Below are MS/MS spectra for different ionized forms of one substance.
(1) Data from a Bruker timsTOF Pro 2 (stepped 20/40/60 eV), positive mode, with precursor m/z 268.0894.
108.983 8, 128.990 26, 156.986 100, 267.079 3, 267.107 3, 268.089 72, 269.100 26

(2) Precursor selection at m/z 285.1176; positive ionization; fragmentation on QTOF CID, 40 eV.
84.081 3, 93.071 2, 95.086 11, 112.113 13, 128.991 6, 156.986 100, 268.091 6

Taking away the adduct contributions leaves 284.1087 from 268.0894 as [M+H-NH3]+, 284.1103 from 285.1176 as [M+H]+.
formula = C14H18ClFN2O
fragments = from the [M+H]+ precursor, 268.091 C14H16ClFNO+; 156.986 C7H3ClFO+; 128.991 C6H3ClF+; 112.113 C7H14N+; 95.086 C7H11+
smiles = CC(N)C1CCCCN1C(=O)c1ccc(Cl)cc1F
